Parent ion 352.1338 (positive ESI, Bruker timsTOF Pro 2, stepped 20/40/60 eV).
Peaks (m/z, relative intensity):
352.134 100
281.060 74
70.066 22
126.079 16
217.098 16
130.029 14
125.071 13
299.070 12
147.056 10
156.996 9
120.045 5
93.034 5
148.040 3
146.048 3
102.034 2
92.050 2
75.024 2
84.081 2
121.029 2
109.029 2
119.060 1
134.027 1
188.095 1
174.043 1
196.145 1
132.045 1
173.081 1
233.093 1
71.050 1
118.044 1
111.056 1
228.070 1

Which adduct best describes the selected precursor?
[M+H]+
Which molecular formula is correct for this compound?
C16H21N3O4S
Can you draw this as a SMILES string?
CC(C)c1nnc(COc2ccc(S(=O)(=O)N3CCCC3)cc2)o1
